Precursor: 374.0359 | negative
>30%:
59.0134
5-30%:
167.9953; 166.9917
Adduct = [M-H]-
Neutral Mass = 375.0429
Formula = C19H15Cl2NO3
Rdbe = 12
Smiles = O=C(O)CCCc1nc(-c2ccc(Cl)c(Cl)c2)c(-c2ccccc2)o1
Instrument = Orbitrap ID-X
Collision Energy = NCE 60
